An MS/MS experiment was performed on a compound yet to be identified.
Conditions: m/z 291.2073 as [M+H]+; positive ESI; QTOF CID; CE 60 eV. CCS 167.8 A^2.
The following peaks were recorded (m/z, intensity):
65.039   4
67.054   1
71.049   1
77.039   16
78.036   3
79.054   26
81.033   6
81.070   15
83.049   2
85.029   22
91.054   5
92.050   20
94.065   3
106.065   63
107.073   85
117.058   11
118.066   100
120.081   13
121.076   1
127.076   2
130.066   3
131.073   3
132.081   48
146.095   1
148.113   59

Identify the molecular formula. C17H26N2O2. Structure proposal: Cc1cccnc1C(NC(=O)CCC1CCCO1)C(C)C.
